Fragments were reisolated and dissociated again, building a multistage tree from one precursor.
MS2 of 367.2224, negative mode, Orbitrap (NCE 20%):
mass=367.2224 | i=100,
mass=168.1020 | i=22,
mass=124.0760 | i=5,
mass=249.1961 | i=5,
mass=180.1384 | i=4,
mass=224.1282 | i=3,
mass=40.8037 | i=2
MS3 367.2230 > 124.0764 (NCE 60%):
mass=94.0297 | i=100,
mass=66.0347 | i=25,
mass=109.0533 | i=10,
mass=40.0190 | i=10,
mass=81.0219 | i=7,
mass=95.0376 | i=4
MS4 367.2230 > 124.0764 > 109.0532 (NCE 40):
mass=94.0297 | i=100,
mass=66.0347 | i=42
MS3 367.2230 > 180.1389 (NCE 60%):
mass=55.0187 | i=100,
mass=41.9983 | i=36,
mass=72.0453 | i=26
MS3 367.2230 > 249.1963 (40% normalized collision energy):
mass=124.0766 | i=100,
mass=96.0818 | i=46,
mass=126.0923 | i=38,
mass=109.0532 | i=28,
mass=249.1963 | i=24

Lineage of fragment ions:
C19H31N2O5- -(C12H21NO4)-> C7H10NO- -(CH3)-> C6H7NO-
C19H31N2O5- -(C8H13NO4)-> C11H18NO-
C19H31N2O5- -(C4H6O4)-> C15H25N2O-
adduct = [M-H]-
formula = C19H32N2O5
class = Carboxylic acids and derivatives / Amino acids, peptides, and analogues
smiles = CCCC(NC(C)C(=O)N1C(C(=O)O)CC2CCCCC21)C(=O)OCC
name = Perindopril
